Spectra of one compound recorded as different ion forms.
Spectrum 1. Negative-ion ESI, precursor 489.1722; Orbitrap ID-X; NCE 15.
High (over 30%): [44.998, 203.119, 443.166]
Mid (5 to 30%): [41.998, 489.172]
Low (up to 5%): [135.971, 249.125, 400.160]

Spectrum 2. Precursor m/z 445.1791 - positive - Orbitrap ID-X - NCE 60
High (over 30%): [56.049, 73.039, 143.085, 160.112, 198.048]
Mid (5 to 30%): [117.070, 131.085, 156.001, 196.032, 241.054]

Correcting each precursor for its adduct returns 444.1740 from 489.1722 as [M+HCOO]-, 444.1718 from 445.1791 as [M+H]+.
Q: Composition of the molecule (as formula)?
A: C23H26ClFN4O2
Q: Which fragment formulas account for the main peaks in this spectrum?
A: from the [M+HCOO]- precursor, 443.166 C23H25ClFN4O2-; 400.160 C22H24ClFN3O-; 203.119 C12H15N2O-; 41.998 CNO-
Q: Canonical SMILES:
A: NC(=O)C1(c2ccccc2)CCN(C(=O)NC2CCN(c3ccc(Cl)c(F)c3)C2)CC1
